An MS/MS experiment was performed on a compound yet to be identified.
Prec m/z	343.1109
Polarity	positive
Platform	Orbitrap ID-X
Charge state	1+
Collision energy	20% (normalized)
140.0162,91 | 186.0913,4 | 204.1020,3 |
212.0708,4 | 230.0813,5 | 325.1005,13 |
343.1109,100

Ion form [M+H]+; neutral M computed as 343.1109 - 1.0073 = 342.1036.
Considering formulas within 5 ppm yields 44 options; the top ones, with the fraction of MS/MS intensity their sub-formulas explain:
C18H18N2O3S -0.6 ppm, 100%
C9H20FN6O3PS -0.9 ppm, 100%
C10H20ClFN6O2S -1.4 ppm, 100%
C11H24ClN4O2PS -2.9 ppm, 100%
Fragment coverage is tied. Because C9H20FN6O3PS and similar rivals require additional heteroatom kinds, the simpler C18H18N2O3S is chosen (-0.6 ppm; RDBE 11).
Candidate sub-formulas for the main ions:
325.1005 C18H17N2O2S+, loss of water (H2O)
230.0813 C13H12NO3+, loss of C5H7NS
212.0708 C13H10NO2+, loss of C5H9NOS
186.0913 C12H12NO+, loss of C6H7NO2S
140.0162 C6H6NOS+, loss of C12H13NO2
Fragment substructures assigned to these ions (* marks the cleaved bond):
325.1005 *C(=O)c1ccccc1C1(*)CCCN(C(=O)c2sc(C)nc2C)C1
230.0813 *C(=O)N1CCCC2(C1)OC(=O)c1ccccc12
140.0162 *C(=O)c1sc(C)nc1C
The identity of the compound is Cc1nc(C)c(C(=O)N2CCCC3(C2)OC(=O)c2ccccc23)s1, formula C18H18N2O3S.
